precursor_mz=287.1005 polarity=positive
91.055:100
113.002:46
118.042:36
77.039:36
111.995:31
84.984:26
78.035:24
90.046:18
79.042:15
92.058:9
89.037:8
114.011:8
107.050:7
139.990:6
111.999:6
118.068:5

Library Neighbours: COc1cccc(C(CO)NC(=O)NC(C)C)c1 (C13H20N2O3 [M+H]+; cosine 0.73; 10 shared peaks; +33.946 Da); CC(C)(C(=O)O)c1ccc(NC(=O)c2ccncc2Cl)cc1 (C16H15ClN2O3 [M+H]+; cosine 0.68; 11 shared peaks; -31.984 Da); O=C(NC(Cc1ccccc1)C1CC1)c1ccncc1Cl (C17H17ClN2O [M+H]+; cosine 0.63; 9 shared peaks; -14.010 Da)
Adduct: [M+H-H2O]+
Neutral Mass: 304.1035
Formula: C13H15F3N2O3
Diagnostic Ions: 91.055 = benzyl/tropylium, 77.039 = phenyl
Groups: amide, phenol, benzene ring, trifluoromethyl
Name: 2-[2-(2-hydroxyphenyl)acetamido]-N-methyl-N-(2,2,2-trifluoroethyl)acetamide
Smiles: CN(CC(F)(F)F)C(=O)CNC(=O)Cc1ccccc1O
Instrument: Bruker timsTOF Pro 2
Collision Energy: 60 eV
Ccs: 162.7
